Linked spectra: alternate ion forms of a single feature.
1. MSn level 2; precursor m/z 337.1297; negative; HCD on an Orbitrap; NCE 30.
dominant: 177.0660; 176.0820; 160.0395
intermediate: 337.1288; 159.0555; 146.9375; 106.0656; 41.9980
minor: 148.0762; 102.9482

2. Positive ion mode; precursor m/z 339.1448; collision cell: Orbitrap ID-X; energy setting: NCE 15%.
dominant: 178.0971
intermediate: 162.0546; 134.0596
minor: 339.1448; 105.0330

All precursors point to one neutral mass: 338.1370 from 337.1297 as [M-H]-, 338.1375 from 339.1448 as [M+H]+.
Formula: C18H18N4O3
Fragments: from the [M+H]+ precursor, 178.0971 C9H12N3O+; 162.0546 C9H8NO2+; 134.0596 C8H8NO+; 105.0330 C7H5O+
Name: N-(2-{2-[4-(acetylamino)benzylidene]hydrazino}-2-oxoethyl)benzamide
Smiles: CC(=O)Nc1ccc(C=NNC(=O)CNC(=O)c2ccccc2)cc1
